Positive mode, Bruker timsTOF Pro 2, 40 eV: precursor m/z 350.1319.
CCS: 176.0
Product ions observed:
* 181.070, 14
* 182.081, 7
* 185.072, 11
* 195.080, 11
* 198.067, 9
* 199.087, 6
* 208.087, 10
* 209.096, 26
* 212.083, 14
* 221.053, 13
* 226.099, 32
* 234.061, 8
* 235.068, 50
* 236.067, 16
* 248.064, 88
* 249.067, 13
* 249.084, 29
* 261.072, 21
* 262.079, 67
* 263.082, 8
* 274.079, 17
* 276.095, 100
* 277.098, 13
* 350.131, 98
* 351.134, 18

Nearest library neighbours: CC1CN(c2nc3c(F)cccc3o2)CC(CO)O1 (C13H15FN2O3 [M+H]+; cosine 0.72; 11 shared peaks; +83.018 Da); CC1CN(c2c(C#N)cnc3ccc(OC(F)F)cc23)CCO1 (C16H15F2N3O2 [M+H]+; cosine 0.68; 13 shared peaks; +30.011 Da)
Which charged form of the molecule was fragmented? [M+H]+
Which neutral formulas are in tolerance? C17H17F2N3O3 (+2.4 ppm), C15H22F2NO4P (-2.4 ppm), C10H25FN3O5PS (+2.8 ppm), C17H20ClF4N (+7.4 ppm), C11H22ClF2N3O5 (+8.6 ppm); 75 CHNOPSFCl formulas within 10 ppm
Molecular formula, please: C17H17F2N3O3
Please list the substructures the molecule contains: alcohol, nitrile, benzene ring, pyridine, morpholine
Deduced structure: c1nc2ccc(OC(F)F)cc2c(N2CC(C)OC(CO)C2)c1C#N
Best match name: 6-(difluoromethoxy)-4-[2-(hydroxymethyl)-6-methylmorpholin-4-yl]quinoline-3-carbonitrile
